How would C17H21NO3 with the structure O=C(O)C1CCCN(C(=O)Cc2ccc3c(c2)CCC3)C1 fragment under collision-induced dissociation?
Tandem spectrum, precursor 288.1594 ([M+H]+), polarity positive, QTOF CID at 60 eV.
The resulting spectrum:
strong (>30%): 131.0858 91.0543 116.0625 115.0544
medium (5-30%): 84.0811 129.0702 128.0624 103.0545
weak (<5%): 112.0756 105.0698
CCS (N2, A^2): 169.3
